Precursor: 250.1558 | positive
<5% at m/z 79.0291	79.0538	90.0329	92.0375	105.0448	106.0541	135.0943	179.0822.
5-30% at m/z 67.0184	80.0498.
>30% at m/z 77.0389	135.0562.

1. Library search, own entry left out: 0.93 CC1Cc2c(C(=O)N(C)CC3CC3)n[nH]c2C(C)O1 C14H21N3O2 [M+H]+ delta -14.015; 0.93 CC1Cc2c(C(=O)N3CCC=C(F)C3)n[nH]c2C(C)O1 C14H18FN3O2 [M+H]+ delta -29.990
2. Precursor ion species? [M+H]+
3. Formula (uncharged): C13H19N3O2
4. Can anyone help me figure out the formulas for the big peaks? 135.0562 C7H7N2O+; 80.0498 C5H6N+; 67.0184 C4H3O+
5. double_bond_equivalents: 6
6. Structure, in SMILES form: CC1Cc2c(C(=O)NCC3CC3)n[nH]c2C(C)O1
7. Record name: rac-(5R,7S)-N-(cyclopropylmethyl)-5,7-dimethyl-1H,4H,5H,7H-pyrano[3,4-c]pyrazole-3-carboxamide
8. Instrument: Bruker timsTOF Pro 2
9. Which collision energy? 60 eV
